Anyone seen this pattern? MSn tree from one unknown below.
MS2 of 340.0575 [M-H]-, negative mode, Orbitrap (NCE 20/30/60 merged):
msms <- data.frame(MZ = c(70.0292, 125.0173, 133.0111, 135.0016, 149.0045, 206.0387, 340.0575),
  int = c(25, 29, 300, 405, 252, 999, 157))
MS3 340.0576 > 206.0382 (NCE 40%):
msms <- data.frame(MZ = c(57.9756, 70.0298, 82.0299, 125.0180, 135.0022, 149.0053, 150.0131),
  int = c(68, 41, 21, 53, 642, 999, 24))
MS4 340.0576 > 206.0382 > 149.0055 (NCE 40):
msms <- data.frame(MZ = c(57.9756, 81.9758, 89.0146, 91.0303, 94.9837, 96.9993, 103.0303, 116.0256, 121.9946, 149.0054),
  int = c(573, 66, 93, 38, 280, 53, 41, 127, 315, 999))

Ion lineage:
C17H14N3OS2- -(C8H6S)-> C9H8N3OS- -(C3H5O)-> C6H3N3S-
FORMULA: C17H15N3OS2
NAME: 2-(1-benzothiophen-2-yl)-1-({[1,3]thiazolo[4,5-c]pyridin-2-yl}amino)propan-2-ol
SMILES: CC(O)(CNc1nc2cnccc2s1)c1cc2ccccc2s1
